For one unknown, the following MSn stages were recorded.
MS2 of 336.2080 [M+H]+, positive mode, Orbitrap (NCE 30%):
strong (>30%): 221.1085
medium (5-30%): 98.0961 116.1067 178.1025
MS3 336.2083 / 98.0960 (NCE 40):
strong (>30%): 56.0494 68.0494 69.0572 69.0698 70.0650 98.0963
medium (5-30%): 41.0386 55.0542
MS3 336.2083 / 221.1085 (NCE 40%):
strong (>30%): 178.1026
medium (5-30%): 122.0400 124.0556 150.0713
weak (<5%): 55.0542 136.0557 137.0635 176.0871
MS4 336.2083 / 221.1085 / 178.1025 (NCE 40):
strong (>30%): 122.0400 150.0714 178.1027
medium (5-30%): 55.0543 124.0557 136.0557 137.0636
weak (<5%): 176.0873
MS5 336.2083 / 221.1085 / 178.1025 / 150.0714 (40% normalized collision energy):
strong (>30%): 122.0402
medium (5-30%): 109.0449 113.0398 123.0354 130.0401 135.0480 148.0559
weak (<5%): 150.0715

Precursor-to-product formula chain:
C18H27FN3O2+, minus C12H15FN2O2 gives C6H12N+
C18H27FN3O2+, minus C6H13NO gives C12H14FN2O+, minus CHNO gives C11H13FN+, minus C2H4 gives C9H9FN+
Formula	C18H26FN3O2
Smiles	CC(O)C1CCN(C(=O)NC2CCCN(c3ccccc3F)C2)C1
